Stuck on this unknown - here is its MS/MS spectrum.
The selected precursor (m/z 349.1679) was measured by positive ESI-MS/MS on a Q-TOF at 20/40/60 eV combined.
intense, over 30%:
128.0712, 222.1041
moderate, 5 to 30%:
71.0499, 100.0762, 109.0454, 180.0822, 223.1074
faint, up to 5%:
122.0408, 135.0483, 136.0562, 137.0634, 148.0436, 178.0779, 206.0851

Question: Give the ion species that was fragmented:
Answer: [M+H]+
Question: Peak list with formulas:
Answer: 222.1041 C11H13FN3O+; 180.0822 C10H11FNO+; 178.0779 C9H9FN3+; 122.0408 C7H5FN+; 109.0454 C7H6F+; 100.0762 C5H10NO+; 71.0499 C4H7O+
Question: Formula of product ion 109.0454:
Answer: C7H6F+
Question: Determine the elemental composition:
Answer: C17H21FN4O3
Question: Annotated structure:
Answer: NCC1CCOC1c1nc(-c2ccc(N3CCOCC3)c(F)c2)no1
